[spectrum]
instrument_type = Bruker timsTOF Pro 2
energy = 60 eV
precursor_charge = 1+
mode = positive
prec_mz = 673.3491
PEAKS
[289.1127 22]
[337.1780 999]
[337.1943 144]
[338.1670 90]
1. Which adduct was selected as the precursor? [2M+H]+
2. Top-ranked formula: C18H20N6O
3. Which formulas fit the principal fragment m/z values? 337.1780 C18H21N6O+
